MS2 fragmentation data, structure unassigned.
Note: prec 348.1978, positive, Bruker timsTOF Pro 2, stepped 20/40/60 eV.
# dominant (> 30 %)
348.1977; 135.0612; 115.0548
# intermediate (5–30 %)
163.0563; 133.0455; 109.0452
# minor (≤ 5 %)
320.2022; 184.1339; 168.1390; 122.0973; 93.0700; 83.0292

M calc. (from [M+H]+): 348.1978 - 1.0073 = 347.1905 Da
How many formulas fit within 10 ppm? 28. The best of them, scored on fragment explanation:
C20H26FNO3 +2.5 ppm, 100%
C18H23F2N5 -4.7 ppm, 91%
C14H27FN5O2P +5.4 ppm, 85%
C13H23F2N7O2 +6.9 ppm, 67%
Note: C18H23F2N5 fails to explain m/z 163.0563, but C20H26FNO3 accounts for it as C10H8FO+.
C20H26FNO3 is favoured by the fragmentation data (+2.5 ppm; RDBE 8).
Subformula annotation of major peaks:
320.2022 C19H27FNO2+, loss of carbon monoxide (CO)
163.0563 C10H8FO+, loss of C10H19NO2
135.0612 C9H8F+, loss of C11H19NO3
133.0455 C9H6F+, loss of C11H21NO3
115.0548 C9H7+, loss of C11H20FNO3
109.0452 C7H6F+, loss of C13H21NO3; fluorobenzyl
Likely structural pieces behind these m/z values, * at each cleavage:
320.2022 *CC(OCC)C1(*)CCN(C(=O)C2(c3ccccc3F)CC2)CC1
163.0563 *C(=O)C1(c2ccccc2F)CC1
135.0612 *C1(c2ccccc2F)CC1
133.0455 *C1(c2ccccc2F)CC1
Solution: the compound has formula C20H26FNO3 and SMILES CCOC1CC(O)C12CCN(C(=O)C1(c3ccccc3F)CC1)CC2.
